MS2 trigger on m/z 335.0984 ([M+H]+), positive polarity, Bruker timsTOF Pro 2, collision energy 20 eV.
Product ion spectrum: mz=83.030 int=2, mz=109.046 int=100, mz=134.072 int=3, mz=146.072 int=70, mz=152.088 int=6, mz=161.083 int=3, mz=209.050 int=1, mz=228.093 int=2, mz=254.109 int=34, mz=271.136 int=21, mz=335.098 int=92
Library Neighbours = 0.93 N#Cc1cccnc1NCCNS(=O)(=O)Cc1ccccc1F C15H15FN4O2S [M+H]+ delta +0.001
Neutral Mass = 334.0900
Formula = C15H15FN4O2S
Groups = nitrile; sulfonamide; benzene ring; pyridine; aryl fluoride
Smiles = N#Cc1cccnc1NCCNS(=O)(=O)Cc1cccc(F)c1
